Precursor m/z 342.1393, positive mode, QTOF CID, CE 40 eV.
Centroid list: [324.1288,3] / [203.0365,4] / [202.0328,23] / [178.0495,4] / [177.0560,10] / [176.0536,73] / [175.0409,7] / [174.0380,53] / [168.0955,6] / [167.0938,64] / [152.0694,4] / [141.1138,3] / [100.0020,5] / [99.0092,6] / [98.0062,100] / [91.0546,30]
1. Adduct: [M+H]+
2. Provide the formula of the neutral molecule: C17H19N5OS
3. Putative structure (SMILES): CC(C)c1nc(NC(=O)c2cnc(Cc3ccccc3)s2)n(C)n1
